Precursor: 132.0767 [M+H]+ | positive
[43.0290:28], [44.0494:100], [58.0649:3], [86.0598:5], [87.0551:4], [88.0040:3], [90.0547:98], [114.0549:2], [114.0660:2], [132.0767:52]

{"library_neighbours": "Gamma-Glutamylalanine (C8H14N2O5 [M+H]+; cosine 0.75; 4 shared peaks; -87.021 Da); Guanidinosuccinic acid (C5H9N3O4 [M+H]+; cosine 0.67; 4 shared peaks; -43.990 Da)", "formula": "C4H9N3O2", "rdbe": "2", "smiles": "CN(CC(=O)O)C(=N)N", "name": "creatine", "reported_from": "Homo sapiens, Mus musculus", "instrument": "Orbitrap ID-X", "collision_energy": "merged NCE 20/30/60"}
